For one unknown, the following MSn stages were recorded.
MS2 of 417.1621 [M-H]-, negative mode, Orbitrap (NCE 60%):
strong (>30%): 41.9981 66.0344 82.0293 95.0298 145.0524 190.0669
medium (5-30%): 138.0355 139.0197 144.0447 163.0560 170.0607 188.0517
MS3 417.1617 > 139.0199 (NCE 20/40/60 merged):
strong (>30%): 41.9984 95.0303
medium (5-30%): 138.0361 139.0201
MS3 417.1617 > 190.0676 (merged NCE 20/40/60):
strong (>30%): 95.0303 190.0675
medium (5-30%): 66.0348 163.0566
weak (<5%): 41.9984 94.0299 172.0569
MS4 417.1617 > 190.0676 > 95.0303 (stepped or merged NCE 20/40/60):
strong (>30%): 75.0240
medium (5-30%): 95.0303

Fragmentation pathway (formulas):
C25H22FN2O3- -(C14H13NO2)-> C11H9FNO- -(C5H5NO)-> C6H4F-
Question: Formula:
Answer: C25H23FN2O3
Question: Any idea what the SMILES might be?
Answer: O=C(NCc1ccc(-c2ccccc2)cc1)C1CC(O)CN1C(=O)c1ccc(F)cc1
